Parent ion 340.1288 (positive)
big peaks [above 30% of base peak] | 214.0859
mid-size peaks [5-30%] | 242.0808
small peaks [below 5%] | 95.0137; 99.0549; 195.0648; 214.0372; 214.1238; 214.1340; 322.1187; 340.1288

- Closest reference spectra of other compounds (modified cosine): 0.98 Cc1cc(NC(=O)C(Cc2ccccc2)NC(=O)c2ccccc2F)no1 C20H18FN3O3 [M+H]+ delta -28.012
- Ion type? [M+H]+
- Calculate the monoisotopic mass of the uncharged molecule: 339.1219
- Which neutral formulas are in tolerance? C18H17N3O4 (-1.1 ppm), C14H21F3NO3P (+1.2 ppm), C10H22Cl2F3N5 (+3.2 ppm), C11H19F6N3S (+3.3 ppm), C11H14F5N7 (-4.6 ppm); 31 CHNOPSFCl formulas within 5 ppm
- Give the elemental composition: C18H17N3O4
- Which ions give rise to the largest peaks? 242.0808 C14H12NO3+, 214.0859 C13H12NO2+, 99.0549 C4H7N2O+
- Give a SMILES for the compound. c1cccc(CC(NC(=O)c2ccco2)C(=O)Nc2cc(C)on2)c1
- MS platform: Orbitrap ID-X
- Which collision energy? 15% (normalized)
